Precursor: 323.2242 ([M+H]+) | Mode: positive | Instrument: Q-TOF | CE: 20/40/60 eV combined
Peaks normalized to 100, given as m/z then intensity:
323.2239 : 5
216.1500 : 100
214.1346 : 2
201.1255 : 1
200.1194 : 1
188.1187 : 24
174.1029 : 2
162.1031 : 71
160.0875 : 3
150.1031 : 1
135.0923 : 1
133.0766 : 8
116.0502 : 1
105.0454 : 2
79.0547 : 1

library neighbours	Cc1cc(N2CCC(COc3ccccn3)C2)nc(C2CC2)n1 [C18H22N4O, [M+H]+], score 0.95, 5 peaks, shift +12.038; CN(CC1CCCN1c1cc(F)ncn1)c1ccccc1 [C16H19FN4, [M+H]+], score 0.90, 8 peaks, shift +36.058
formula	C20H26N4
groups	aniline nitrogen, benzene ring, piperidine, pyrimidine
name	N-methyl-N-phenyl-1-(5,6,7,8-tetrahydroquinazolin-2-yl)piperidin-4-amine
smiles	CN(c1ccccc1)C1CCN(c2ncc3c(n2)CCCC3)CC1
